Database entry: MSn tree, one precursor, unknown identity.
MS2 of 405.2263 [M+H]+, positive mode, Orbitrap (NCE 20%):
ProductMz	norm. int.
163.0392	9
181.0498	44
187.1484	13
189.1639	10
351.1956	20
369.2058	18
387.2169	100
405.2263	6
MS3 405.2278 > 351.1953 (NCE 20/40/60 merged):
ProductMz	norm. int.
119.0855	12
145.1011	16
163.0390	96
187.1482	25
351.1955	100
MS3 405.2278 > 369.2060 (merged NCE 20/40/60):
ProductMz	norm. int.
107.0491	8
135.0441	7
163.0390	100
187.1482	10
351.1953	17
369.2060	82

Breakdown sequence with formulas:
C23H33O6+ -(H6O3)-> C23H27O3+
C23H33O6+ -(H4O2)-> C23H29O4+
FORMULA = C23H32O6
SMILES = CC1CCC2C(C)(C)C(O)C(O)CC2(C)C12Cc1c(O)cc(CO)c(C=O)c1O2
NAME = Mer NF5003B
MAIN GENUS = Stachybotrys
